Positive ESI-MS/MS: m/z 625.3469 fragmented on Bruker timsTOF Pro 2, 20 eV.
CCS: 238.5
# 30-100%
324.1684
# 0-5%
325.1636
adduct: [2M+Na]+
neutral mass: 301.1790
formula: C17H23N3O2
fragments: 324.1684 C17H23N3NaO2+
